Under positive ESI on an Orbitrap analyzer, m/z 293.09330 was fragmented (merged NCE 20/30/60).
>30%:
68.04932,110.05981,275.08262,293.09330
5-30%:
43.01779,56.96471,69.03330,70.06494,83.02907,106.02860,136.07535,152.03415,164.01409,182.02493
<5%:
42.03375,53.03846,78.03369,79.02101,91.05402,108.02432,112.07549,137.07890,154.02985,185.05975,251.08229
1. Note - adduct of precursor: [M+H]+
2. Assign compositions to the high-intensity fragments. 275.08262 C14H12FN2O3+, 110.05981 C6H8NO+, 68.04932 C4H6N+
3. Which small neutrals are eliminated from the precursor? H2O (water) to 275.08262
4. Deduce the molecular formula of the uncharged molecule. C14H13FN2O4
5. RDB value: 9
6. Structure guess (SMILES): C(C(=O)Nc1ccc(F)c(C(=O)O)c1)c1c(C)noc1C
